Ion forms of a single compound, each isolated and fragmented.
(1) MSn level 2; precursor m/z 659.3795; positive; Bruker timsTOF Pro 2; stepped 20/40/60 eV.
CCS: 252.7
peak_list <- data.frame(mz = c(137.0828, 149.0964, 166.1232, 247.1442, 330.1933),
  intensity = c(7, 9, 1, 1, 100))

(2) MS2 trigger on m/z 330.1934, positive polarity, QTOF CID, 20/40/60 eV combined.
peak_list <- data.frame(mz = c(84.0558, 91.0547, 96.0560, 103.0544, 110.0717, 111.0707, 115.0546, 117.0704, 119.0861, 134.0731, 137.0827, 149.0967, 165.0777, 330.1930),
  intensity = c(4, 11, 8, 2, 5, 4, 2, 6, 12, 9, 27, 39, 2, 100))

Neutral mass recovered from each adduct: 329.1861 from 659.3795 as [2M+H]+, 329.1861 from 330.1934 as [M+H]+.
formula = C17H23N5O2
fragments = from the [M+H]+ precursor, 149.0967 C10H13O+, 137.0827 C6H9N4+, 134.0731 C7H8N3+, 119.0861 C9H11+, 91.0547 C7H7+
smiles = O(C)c1ccc(C)cc1CCNC(=O)C1Cn2c(C)nnc2CN1
name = N-[2-(2-methoxy-5-methylphenyl)ethyl]-3-methyl-5H,6H,7H,8H-[1,2,4]triazolo[4,3-a]pyrazine-6-carboxamide
